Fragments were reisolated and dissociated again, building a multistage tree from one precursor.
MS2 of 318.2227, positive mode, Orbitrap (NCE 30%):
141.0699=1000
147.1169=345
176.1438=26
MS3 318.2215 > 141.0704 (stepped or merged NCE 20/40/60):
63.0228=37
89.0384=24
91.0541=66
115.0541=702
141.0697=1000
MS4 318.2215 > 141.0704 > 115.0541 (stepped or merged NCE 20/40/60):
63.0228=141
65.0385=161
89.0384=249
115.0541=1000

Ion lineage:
C23H28N+ -(C12H19N)-> C11H9+ -(C2H2)-> C9H7+
- What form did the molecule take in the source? [M+H]+
- What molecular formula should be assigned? C23H27N
- Predicted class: Benzenoids > Naphthalenes
- Annotated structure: c1cc(CN(C)Cc2cccc3ccccc23)ccc1C(C)(C)C
- Give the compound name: butenafine
